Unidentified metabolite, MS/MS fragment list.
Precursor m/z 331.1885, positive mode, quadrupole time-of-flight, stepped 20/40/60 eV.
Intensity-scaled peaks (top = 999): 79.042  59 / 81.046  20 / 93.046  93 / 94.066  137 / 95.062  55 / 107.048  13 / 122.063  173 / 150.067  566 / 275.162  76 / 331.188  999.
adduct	[M+H]+
formula	C16H22N6O2
name	6-[3-(5-ethyl-1,2,4-oxadiazol-3-yl)piperidine-1-carbonyl]-N,N-dimethylpyridazin-3-amine
smiles	CCc1nc(C2CCCN(C(=O)c3ccc(N(C)C)nn3)C2)no1
